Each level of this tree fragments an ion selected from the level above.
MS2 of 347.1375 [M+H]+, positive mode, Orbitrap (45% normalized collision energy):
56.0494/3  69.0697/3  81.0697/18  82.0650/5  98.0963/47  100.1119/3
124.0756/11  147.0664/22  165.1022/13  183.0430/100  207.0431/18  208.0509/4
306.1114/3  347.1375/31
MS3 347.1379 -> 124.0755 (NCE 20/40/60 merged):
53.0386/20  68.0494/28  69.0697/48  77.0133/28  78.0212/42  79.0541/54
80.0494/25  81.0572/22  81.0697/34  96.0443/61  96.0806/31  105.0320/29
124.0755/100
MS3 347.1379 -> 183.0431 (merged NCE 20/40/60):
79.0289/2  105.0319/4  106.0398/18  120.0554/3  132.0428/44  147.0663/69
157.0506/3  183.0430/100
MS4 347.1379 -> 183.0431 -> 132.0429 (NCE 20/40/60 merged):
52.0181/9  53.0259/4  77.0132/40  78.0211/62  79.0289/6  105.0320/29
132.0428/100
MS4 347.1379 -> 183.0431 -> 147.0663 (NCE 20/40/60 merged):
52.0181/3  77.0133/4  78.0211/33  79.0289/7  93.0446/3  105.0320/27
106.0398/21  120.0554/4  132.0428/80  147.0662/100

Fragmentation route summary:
C16H20ClN6O+ -(C9H10ClN5)-> C7H10NO+
C16H20ClN6O+ -(C9H12N2O)-> C7H8ClN4+ -(CH4Cl)-> C6H4N4+
C16H20ClN6O+ -(C9H12N2O)-> C7H8ClN4+ -(ClH)-> C7H7N4+
{"formula": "C16H19ClN6O", "smiles": "CC1CCN(C(=O)CC#N)CC1N(C)c1nc(Cl)nc2[nH]ccc12"}
